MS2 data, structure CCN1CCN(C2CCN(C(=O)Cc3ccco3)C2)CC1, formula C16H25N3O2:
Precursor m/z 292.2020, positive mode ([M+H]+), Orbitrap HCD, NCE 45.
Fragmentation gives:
{"peaks": {"70.0650": [999, "C4H8N+"], "96.0443": [369, "C5H6NO+"], "178.0863": [347, "C10H12NO2+"], "81.0334": [244, "C5H5O+"], "115.1229": [226, "C6H15N2+"], "112.0995": [199, "C6H12N2+"], "152.0706": [134, "C8H10NO2+"], "72.0807": [105, "C4H10N+"], "109.0283": [84, "C6H5O2+"], "113.1073": [71, "C6H13N2+"], "184.1809": [68, "C10H22N3+"], "97.0759": [65, "C5H9N2+"], "84.0807": [63, "C5H10N+"], "68.0494": [50, "C4H6N+"], "111.0916": [47, "C6H11N2+"], "139.1230": [42, "C8H15N2+"]}}
